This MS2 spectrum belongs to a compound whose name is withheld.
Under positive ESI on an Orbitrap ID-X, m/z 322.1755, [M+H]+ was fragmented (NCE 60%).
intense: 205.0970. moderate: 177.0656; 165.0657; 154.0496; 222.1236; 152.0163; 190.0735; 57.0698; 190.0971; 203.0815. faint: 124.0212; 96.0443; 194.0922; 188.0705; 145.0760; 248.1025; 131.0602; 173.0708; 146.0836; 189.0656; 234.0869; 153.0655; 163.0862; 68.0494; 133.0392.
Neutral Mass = 321.1689
Precursor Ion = C16H24N3O4+
Diagnostic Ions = 57.0698 = butyl cation
Formula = C16H23N3O4
Smiles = COC(=O)c1ccc(N2CCC(NC(=O)OC(C)(C)C)C2)nc1
Name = methyl 6-(3-{[(tert-butoxy)carbonyl]amino}pyrrolidin-1-yl)pyridine-3-carboxylate
